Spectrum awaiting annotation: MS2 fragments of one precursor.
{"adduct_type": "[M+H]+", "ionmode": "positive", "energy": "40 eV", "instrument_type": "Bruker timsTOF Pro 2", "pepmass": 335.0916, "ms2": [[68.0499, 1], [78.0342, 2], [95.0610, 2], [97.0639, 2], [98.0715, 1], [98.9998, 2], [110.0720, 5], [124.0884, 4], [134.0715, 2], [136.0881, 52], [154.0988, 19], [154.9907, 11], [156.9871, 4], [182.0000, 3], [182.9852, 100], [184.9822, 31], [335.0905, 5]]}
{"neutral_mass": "334.0833", "precursor_ion": "C15H16ClN4O3+", "fragments": "182.9852 C8H4ClO3+; 154.9907 C7H4ClO2+; 110.0720 C5H8N3+", "formula": "C15H15ClN4O3", "smiles": "Clc1cc(C(=O)NC2CCc3nc(C)nn3C2)cc2c1OCO2"}
